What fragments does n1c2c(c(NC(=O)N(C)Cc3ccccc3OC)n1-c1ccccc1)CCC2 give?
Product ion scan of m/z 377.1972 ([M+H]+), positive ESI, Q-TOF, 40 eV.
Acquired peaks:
91.0546 14
93.0703 4
121.0651 33
157.0764 8
158.0836 5
181.0764 2
183.0919 11
198.1029 3
224.0822 5
226.0977 100
Collision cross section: 188.9
